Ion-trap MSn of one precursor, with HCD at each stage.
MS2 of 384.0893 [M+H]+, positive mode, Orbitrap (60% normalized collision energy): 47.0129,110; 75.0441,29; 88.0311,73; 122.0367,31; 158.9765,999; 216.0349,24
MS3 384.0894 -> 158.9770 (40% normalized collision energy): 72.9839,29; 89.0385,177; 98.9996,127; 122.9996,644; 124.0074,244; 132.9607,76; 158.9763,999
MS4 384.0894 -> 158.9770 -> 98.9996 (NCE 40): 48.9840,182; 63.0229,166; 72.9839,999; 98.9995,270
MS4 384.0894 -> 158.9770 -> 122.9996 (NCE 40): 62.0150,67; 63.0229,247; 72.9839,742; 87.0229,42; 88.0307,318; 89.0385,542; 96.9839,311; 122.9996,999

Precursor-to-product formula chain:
C15H25Cl2NO4P+ -(C8H20NO4P)-> C7H5Cl2+ -(C2HCl)-> C5H4Cl+
C15H25Cl2NO4P+ -(C8H20NO4P)-> C7H5Cl2+ -(ClH)-> C7H4Cl+
Question: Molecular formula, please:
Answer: C15H24Cl2NO4P
Question: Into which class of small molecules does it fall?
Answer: Benzenoids > Benzene and substituted derivatives > Halobenzenes
Question: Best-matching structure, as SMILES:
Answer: CCOC(OCC)P(=O)(O)CCCNCc1ccc(Cl)c(Cl)c1
